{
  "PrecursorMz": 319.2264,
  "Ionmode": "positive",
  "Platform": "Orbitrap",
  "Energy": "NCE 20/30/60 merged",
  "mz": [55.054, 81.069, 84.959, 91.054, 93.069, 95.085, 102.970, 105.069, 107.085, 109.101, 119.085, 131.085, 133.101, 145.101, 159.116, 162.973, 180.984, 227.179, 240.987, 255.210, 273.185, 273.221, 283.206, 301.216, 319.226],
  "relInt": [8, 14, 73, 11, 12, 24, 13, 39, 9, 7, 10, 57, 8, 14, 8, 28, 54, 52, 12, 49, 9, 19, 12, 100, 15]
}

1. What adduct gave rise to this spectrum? [M+H]+
2. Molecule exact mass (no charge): 318.2195
3. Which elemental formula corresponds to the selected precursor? C20H31O3+
4. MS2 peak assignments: 301.216 C20H29O2+; 255.210 C19H27+; 227.179 C17H23+; 131.085 C10H11+; 105.069 C8H9+
5. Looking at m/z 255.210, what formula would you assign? C19H27+
6. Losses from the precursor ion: H2O (water) to 301.216
7. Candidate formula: C20H30O3
8. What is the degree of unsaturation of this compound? 6
9. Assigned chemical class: Lipids and lipid-like molecules > Prenol lipids
10. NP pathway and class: Terpenoids > Diterpenoids
11. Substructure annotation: lactone; alcohol
12. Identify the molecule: Tripterifordin
13. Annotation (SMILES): CC1(O)CC23CCC4C5(C)CCCC4(COC5=O)C2CCC1C3
14. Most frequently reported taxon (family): Celastraceae
